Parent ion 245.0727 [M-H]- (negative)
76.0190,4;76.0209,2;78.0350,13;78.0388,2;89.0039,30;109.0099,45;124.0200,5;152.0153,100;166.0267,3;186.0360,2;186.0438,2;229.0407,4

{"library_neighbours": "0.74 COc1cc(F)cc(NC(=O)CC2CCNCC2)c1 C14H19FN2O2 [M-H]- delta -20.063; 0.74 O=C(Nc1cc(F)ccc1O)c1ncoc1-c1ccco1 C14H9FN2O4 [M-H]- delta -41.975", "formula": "C13H11FN2O2", "precursor_ion": "C13H10FN2O2-", "groups": "amide, methoxy, benzene ring, pyridine, aryl fluoride", "smiles": "COc1cc(NC(=O)c2ccncc2)ccc1F", "instrument": "Bruker timsTOF Pro 2", "collision_energy": "60 eV", "ccs": "154.2"}
